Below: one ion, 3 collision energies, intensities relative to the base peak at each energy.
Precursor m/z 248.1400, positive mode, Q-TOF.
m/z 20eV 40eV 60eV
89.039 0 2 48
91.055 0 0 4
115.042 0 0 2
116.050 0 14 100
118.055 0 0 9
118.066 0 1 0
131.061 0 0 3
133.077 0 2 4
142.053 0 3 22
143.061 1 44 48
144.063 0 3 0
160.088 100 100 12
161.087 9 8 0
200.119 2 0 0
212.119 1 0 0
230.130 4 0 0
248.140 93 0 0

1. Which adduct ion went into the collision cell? [M+H]+
2. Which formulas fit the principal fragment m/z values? 160.088 C9H10N3+, 143.061 C9H7N2+, 142.053 C9H6N2+
3. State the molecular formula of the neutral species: C13H17N3O2
4. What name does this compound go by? 2-methyl-2-[(8-methylquinazolin-4-yl)amino]propane-1,3-diol
5. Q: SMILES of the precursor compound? Cc1cccc2c(NC(C)(CO)CO)ncnc12
